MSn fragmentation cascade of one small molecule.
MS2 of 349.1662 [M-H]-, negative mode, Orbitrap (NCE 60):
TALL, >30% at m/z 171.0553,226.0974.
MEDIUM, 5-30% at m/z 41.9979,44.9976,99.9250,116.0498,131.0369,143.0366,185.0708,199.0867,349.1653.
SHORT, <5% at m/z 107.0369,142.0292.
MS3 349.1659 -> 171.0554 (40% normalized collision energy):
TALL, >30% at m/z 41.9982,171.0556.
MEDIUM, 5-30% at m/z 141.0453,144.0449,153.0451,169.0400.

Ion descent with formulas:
C20H21N4O2- -(C10H14N2O)-> C10H7N2O-
- From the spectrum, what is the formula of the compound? C20H22N4O2
- Best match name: 3-{4-[(6-METHOXYPYRIDIN-3-YL)METHYL]PIPERAZINE-1-CARBONYL}-1H-INDOLE
- Suggested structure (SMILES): N1(Cc2ccc(OC)nc2)CCN(C(=O)c2c[nH]c3ccccc23)CC1
